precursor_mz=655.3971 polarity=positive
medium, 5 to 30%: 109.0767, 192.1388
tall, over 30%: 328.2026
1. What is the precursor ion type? [2M+H]+
2. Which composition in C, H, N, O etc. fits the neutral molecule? C19H25N3O2
3. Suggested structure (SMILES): COc1ccc2c(c1)C(C)CN(C(=O)Cc1c(C)n[nH]c1C)CC2
4. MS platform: Bruker timsTOF Pro 2
5. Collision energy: stepped 20/40/60 eV
6. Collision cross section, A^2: 250.7
